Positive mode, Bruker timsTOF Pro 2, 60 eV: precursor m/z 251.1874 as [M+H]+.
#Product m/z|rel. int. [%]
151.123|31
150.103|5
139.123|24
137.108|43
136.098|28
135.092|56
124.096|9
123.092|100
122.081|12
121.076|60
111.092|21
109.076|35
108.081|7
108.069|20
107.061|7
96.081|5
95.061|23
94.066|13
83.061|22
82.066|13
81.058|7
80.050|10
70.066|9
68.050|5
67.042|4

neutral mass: 250.1794
precursor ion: C13H23N4O+
fragments: 137.108 C8H13N2+, 135.092 C8H11N2+, 123.092 C7H11N2+, 121.076 C7H9N2+, 109.076 C6H9N2+
formula: C13H22N4O
rdbe: 5
groups: urea; pyrazole
name: N-[(3,5-diethyl-1-methyl-1H-pyrazol-4-yl)methyl]azetidine-1-carboxamide
smiles: CCc1nn(C)c(CC)c1CNC(=O)N1CCC1
